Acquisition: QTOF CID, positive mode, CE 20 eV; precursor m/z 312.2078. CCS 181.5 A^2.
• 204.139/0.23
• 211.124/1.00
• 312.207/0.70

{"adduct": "[M+H]+", "formula": "C19H25N3O", "fragments": "211.124 C14H15N2+, 204.139 C13H18NO+", "smiles": "Cc1cccc(NCc2ccc(CN3CCC(O)CC3)cc2)n1"}
